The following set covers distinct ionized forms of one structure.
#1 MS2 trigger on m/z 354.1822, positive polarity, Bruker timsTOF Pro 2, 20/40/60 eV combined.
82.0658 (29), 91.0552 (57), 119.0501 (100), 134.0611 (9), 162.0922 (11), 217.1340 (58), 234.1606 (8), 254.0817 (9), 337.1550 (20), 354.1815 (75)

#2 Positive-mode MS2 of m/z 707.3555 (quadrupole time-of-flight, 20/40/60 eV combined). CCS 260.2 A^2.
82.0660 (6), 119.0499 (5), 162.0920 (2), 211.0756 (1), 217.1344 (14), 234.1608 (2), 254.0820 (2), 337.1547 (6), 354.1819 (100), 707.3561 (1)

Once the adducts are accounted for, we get 353.1749 from 354.1822 as [M+H]+, 353.1741 from 707.3555 as [2M+H]+.
formula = C20H23N3O3
fragments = from the [M+H]+ precursor, 337.1550 C20H21N2O3+; 217.1340 C13H17N2O+; 119.0501 C8H7O+; 91.0552 C7H7+; 82.0658 C5H8N+
smiles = NC(=O)c1ccccc1OCc1cccc(C(=O)N2CCC(N)CC2)c1
